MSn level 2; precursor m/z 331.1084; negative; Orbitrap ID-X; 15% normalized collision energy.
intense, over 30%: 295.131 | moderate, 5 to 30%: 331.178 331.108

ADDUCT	[M+Cl]-
CANDIDATE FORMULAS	C12H25O6P (+0.4 ppm), C15H16N6O (+1.5 ppm), C14H29ClS2 (-3.1 ppm), C14H21ClN4O (-4.7 ppm); 16 CHNOPSFCl formulas within 5 ppm
FORMULA	C15H16N6O
PRECURSOR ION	C15H16ClN6O-
FRAGMENTS	295.131 C15H15N6O-
RDBE	11
SMILES	CCc1cc(C(=O)NCc2cccnc2-n2ccnc2)n[nH]1
